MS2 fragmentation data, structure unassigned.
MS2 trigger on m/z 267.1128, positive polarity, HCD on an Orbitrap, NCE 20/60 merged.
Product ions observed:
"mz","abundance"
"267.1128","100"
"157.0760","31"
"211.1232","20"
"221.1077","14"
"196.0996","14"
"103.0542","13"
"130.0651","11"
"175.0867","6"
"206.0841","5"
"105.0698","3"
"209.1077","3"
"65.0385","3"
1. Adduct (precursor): [M+H]+
2. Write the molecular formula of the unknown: C16H14N2O2
3. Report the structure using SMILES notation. Cc1cc2ncc(-c3ccc(O)c(O)c3)nc2cc1C
4. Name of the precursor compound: Tyrphostin AG1433
